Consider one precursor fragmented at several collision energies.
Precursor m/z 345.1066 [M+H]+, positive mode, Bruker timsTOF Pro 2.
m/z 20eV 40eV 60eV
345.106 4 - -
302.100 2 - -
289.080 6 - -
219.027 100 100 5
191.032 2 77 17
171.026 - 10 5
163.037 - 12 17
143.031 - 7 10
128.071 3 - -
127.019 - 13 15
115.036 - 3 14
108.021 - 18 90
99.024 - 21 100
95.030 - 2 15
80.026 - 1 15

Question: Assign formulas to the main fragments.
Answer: 219.027 C9H6F3O3+, 191.032 C8H6F3O2+, 163.037 C7H6F3O+, 108.021 C6H4O2+, 80.026 C5H4O+
Question: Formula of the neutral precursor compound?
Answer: C15H15F3N2O4
Question: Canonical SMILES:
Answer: CCc1onc(C)c1NC(=O)c1cc(O)cc(OCC(F)(F)F)c1
